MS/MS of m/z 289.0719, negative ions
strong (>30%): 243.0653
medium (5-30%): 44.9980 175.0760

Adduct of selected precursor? [M+HCOO]-. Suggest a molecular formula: C14H12O4. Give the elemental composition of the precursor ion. C15H13O6-. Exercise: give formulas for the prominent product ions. 243.0653 C14H11O4-. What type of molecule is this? Stilbenes. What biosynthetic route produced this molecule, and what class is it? Shikimates and Phenylpropanoids / Stilbenoids / Monomeric stilbenes. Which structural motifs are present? phenol, benzene ring. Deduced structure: Oc1cc(O)cc(C=Cc2ccc(O)cc2O)c1. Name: Oxyresveratrol. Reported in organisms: Veratrum grandiflorum, Morus alba, Milicia excelsa and 13 more. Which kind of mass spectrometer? Orbitrap ID-X. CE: stepped or merged NCE 15/20/60.
